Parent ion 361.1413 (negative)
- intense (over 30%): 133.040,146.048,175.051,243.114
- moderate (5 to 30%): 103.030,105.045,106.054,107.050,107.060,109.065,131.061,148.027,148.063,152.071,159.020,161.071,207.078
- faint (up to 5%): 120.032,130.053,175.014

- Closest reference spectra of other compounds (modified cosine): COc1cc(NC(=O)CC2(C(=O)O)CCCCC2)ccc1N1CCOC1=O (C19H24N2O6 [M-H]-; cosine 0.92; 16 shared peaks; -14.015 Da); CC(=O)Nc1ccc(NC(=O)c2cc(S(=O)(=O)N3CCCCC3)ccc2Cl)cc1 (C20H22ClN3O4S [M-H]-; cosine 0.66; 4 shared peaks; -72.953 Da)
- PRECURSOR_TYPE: [M-H]-
- Candidate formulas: C14H19ClN10 (+0.9 ppm), C18H22N2O6 (+2.2 ppm), C10H26N4O8S (+4.0 ppm), C18H31ClOS2 (-5.3 ppm); 89 CHNOPSFCl formulas within 10 ppm
- What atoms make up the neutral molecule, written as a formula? C18H22N2O6
- Which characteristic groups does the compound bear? carboxylic acid; amide; methoxy; carbamate; benzene ring
- Structure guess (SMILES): OC(=O)C1(CC(=O)Nc2ccc(N3CCOC3=O)c(OC)c2)CCCC1
- Instrument: Bruker timsTOF Pro 2
- CE: 60 eV
- CCS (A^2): 194.8
